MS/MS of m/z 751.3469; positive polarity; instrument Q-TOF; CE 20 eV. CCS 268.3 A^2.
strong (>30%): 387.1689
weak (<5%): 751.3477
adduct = [2M+Na]+
formula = C22H24N2O3
fragments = 387.1689 C22H24N2NaO3+
